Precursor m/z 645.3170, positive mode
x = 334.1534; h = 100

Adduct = [2M+Na]+
Formula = C18H21N3O2
Fragments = 334.1534 C18H21N3NaO2+
Rdbe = 10
Instrument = Bruker timsTOF Pro 2
Collision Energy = stepped 20/40/60 eV
Ccs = 253.3
